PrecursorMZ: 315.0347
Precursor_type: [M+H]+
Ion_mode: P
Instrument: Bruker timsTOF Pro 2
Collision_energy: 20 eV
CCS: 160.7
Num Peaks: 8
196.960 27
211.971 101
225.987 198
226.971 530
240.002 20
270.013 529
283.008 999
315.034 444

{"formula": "C12H15BrN2O3", "neutral_losses": "CH4O (methanol) to 283.008; CH3NO (formamide (or NH3 + CO)) to 270.013", "smiles": "c1(C(=O)OC)ccc(Br)cc1CN(C)CC(N)=O", "name": "methyl 4-bromo-2-{[(carbamoylmethyl)(methyl)amino]methyl}benzoate"}
